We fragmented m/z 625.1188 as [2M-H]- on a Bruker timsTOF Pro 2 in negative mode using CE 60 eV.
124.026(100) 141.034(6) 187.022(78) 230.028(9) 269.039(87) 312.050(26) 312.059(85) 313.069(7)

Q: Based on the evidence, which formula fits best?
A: C14H11N5O2S
Q: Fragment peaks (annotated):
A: 230.028 C12H8NO2S-; 124.026 C3H2N5O-
Q: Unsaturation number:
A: 12
Q: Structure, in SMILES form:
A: O1Cc2cc(C(=O)NCc3nnn[nH]3)sc2-c2ccccc21
